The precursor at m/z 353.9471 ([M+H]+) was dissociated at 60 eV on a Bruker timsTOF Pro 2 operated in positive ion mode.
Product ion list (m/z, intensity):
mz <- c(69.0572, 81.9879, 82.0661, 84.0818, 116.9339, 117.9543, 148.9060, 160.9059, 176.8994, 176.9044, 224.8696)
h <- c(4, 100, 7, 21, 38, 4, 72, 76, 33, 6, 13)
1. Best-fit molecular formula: C10H12BrNO4S2
2. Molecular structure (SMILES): CC1CCC(C(=O)O)N1S(=O)(=O)c1sccc1Br
